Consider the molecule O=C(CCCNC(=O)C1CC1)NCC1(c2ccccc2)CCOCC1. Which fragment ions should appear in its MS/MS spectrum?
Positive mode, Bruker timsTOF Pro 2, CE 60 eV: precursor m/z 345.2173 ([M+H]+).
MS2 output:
m/z	Abundance	annotation
69.0336	37	C4H5O+
85.0759	14	C4H9N2+
86.0600	66	C4H8NO+
91.0543	100	C7H7+
105.0699	8	C8H9+
115.0552	10	C9H7+
117.0700	11	C9H9+
127.0542	6	C10H7+
128.0630	20	C10H8+
129.0703	60	C10H9+
131.0863	16	C10H11+
142.0775	13	C11H10+
